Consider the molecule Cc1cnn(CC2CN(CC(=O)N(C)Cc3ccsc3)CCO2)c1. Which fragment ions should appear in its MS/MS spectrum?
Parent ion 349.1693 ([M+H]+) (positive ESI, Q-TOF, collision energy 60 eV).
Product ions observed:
70.0656:9[C4H8N+] 82.0654:12[C5H8N+] 83.0609:8[C4H7N2+] 84.0812:8[C5H10N+] 94.0655:15[C6H8N+] 95.0607:27[C5H7N2+] 97.0110:67[C5H5S+] 109.0765:18[C6H9N2+] 112.0762:100[C6H10NO+] 121.0764:40[C7H9N2+] 139.0875:41[C7H11N2O+] 151.0874:10[C8H11N2O+]
Collision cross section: 182.2
